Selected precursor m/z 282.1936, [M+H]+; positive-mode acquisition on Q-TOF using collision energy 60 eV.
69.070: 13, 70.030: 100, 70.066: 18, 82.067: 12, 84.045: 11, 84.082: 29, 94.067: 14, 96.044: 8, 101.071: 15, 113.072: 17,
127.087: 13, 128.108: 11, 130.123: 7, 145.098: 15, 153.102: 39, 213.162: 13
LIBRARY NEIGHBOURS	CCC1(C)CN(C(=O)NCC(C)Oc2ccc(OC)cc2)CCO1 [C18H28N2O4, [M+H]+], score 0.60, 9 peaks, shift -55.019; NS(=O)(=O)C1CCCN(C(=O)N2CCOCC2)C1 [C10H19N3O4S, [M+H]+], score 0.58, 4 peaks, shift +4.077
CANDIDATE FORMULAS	C11H28N3O3P (-1.8 ppm), C13H23N5O2 (+4.1 ppm), C10H27N5O2S (-7.9 ppm); 8 CHNOPSFCl formulas within 10 ppm
FORMULA	C13H23N5O2
PRECURSOR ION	C13H24N5O2+
NAME	2-ethyl-2-methyl-N-[1-(1H-1,2,4-triazol-1-yl)propan-2-yl]morpholine-4-carboxamide
SMILES	CCC1(C)CN(C(=O)NC(C)Cn2cncn2)CCO1
